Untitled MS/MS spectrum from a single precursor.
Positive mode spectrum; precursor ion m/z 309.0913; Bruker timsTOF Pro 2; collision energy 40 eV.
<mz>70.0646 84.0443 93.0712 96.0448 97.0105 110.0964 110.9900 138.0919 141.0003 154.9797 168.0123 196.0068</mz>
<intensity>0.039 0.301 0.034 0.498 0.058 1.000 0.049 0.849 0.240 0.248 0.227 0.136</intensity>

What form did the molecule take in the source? [M+H]+
Formula: C14H16N2O4S
Give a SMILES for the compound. CC1CC1N1CC(NC(=O)c2ccc(C(=O)O)s2)CC1=O
